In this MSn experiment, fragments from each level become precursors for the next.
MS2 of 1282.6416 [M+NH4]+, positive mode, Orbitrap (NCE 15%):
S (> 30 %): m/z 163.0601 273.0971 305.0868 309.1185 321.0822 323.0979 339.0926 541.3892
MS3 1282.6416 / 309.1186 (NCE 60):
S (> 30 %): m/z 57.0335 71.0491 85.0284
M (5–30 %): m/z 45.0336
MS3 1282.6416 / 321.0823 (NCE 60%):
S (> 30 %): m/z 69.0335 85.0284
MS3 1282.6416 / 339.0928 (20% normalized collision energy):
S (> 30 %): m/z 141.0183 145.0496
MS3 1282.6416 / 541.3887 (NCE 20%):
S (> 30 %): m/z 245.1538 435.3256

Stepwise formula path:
C60H100NO28+, minus C48H79NO19 gives C12H21O9+
C60H100NO28+, minus C48H83NO18 gives C12H17O10+
C60H100NO28+, minus C48H81NO17 gives C12H19O11+
C60H100NO28+, minus C26H47NO23 gives C34H53O5+
{"formula": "C60H96O28", "smiles": "CC(=O)OC1C(OC(=O)C(C)C)C2(CO)C(CC1(C)C)C1=CCC3C4(C)CCC(OC5OC(C)C(OC6OC(C(=O)O)C(O)C(OC7OC(CO)C(O)C(O)C7OC7OC(CO)C(O)C(O)C7O)C6O)C(O)C5O)C(C)(C)C4CCC3(C)C1(C)C(O)C2O"}
